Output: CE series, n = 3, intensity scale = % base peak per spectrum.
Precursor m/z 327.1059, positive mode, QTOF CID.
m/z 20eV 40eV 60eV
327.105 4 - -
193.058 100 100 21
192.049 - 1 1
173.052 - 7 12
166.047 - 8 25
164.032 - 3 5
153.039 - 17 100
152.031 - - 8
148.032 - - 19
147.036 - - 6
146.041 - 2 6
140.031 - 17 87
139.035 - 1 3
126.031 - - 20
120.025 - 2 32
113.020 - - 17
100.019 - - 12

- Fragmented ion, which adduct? [M+H]+
- what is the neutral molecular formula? C17H12F2N4O
- Connectivity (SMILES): Cc1ccn(Cc2ccn(-c3c(F)cccc3F)n2)c(=O)c1C#N
